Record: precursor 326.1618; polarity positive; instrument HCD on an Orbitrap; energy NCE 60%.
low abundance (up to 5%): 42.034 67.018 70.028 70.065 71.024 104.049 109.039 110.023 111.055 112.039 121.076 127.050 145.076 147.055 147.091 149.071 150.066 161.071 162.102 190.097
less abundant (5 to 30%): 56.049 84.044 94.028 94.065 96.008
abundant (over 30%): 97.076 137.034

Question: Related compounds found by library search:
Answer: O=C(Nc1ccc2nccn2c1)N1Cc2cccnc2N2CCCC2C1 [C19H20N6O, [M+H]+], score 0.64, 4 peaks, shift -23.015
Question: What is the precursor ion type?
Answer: [M+H]+
Question: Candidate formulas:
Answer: C11H25Cl2N7 (-1.0 ppm), C17H19N5O2 (+2.0 ppm), C13H24FNO7 (+2.6 ppm), C9H23N7O4S (+4.0 ppm), C12H20ClN9 (+4.6 ppm); 15 CHNOPSFCl formulas within 5 ppm
Question: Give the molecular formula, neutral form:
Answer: C17H19N5O2
Question: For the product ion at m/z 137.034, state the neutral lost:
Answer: C11H15N3
Question: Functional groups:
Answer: amide; urea; benzene ring; pyrazole
Question: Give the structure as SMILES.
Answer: CC1=C(C(=O)Nc2ccccc2)C(c2cn(C)nc2C)NC(=O)N1
